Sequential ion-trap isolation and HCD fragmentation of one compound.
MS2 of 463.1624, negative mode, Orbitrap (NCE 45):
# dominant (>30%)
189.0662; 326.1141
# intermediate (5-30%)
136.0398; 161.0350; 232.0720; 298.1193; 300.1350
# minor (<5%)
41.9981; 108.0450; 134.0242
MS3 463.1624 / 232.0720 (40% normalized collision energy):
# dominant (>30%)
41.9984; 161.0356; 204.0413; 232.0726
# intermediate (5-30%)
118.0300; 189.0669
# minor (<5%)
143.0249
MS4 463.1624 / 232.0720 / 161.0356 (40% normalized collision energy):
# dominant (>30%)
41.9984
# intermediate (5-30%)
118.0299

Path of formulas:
C24H23N4O6-, minus C13H13NO3 gives C11H10N3O3-, minus C3H5NO gives C8H5N2O2-
Which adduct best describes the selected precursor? [M-H]-. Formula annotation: C24H24N4O6. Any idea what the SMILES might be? CCn1c(=O)[nH]c2cc(C(=O)N3CCC(C(=O)Nc4ccc5c(c4)OCO5)CC3)ccc2c1=O.
